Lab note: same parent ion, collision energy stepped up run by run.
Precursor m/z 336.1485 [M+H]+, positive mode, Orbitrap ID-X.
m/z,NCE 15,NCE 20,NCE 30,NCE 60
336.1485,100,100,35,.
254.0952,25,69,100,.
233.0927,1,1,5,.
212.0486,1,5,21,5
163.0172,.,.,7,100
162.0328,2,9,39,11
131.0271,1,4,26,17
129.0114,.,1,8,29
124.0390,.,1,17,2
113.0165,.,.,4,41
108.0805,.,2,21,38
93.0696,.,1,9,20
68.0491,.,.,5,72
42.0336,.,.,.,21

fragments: 254.0952 C11H16N3O2S+, 212.0486 C8H10N3O2S+, 162.0328 C4H8N3O2S+, 129.0114 C4H5N2OS+, 108.0805 C7H10N+, 93.0696 C7H9+, 68.0491 C4H6N+
formula: C15H21N5O2S
smiles: Cc1cnn(C2CC3CCC(C2)N3S(=O)(=O)c2cn(C)cn2)c1
